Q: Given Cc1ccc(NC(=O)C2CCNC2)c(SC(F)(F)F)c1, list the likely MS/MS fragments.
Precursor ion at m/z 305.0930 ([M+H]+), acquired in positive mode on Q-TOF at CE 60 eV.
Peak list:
strong (>30%): 69.034 70.066 166.012 168.028 176.053 185.108 186.019
medium (5-30%): 68.050 121.011 150.038 165.026 167.020
Ion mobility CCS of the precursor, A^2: 170.3
